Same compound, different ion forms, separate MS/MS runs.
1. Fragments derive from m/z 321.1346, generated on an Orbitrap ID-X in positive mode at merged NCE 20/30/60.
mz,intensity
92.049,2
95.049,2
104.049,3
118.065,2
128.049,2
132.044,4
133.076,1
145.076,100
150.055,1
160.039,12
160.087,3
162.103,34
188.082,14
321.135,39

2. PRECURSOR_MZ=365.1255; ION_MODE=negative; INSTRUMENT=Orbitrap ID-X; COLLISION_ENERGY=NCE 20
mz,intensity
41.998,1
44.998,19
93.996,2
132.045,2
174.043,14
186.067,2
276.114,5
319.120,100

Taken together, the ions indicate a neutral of 320.1273 from 321.1346 as [M+H]+; 320.1273 from 365.1255 as [M+HCOO]-.
FORMULA: C18H16N4O2
FRAGMENTS: from the [M+HCOO]- precursor, 319.120 C18H15N4O2-; 174.043 C9H6N2O2-
SMILES: Cn1c(CNC(=O)Cc2noc3ccccc23)nc2ccccc21
